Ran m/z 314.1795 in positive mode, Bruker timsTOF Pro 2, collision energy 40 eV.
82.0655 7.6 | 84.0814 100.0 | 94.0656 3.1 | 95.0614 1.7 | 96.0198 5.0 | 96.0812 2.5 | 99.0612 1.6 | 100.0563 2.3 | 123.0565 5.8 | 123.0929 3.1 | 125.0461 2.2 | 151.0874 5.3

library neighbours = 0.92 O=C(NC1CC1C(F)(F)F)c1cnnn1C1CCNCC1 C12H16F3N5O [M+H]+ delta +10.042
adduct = [M+H]+
neutral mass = 313.1714
formula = C14H21F2N5O
name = N-[2-(2,2-difluoro-1-methylcyclopropyl)ethyl]-1-(piperidin-4-yl)-1H-1,2,3-triazole-5-carboxamide
smiles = CC1(CCNC(=O)c2cnnn2C2CCNCC2)CC1(F)F
